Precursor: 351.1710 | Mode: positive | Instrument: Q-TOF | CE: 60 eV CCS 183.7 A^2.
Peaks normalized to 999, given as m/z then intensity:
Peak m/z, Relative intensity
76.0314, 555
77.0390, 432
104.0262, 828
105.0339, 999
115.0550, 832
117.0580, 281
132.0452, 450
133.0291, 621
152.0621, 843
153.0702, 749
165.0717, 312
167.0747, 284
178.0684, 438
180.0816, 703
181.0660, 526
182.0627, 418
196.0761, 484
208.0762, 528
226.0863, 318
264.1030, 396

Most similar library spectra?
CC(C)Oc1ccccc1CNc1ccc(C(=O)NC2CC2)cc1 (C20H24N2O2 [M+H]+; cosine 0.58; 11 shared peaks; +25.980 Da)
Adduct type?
[M+H]+
Neutral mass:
350.1630
From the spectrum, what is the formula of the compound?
C21H22N2O3
Formula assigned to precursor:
C21H23N2O3+
What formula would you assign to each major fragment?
180.0816 C13H10N+; 133.0291 C8H5O2+; 115.0550 C9H7+; 105.0339 C7H5O+; 104.0262 C7H4O+
Compute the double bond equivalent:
12
Structure, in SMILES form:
Cc1ccc2c(c1)N(C(=O)c1cccc(C(=O)NC3CC3)c1)CC(C)O2
